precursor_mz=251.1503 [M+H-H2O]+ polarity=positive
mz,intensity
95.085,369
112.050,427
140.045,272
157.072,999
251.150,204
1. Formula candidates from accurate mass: C12H20N4O3 (+0.2 ppm), C10H22F2N4S (+1.0 ppm), C9H21FN4O4 (-4.1 ppm); 4 CHNOPSFCl formulas within 5 ppm
2. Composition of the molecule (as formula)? C12H20N4O3
3. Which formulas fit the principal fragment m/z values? 157.072 C5H9N4O2+, 140.045 C5H6N3O2+, 112.050 C4H6N3O+, 95.085 C7H11+
4. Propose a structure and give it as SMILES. C(C(=O)NCC1(O)CCCCC1)n1ncn(C)c1=O
5. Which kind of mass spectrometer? Orbitrap ID-X
6. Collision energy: 20% (normalized)
